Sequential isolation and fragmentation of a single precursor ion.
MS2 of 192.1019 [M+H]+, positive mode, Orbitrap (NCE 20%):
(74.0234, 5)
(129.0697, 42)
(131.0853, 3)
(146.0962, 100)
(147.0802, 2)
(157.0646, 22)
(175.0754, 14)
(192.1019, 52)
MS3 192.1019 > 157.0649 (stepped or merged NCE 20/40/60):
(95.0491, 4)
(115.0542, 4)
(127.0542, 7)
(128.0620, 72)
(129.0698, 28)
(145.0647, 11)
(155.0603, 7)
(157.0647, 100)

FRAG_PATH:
C11H14NO2+ -(H5NO)-> C11H9O+
formula: C11H13NO2
name: (2R,5R)-5-Phenylpyrrolidine-2-carboxylic acid
smiles: O=C(O)C1CCC(c2ccccc2)N1
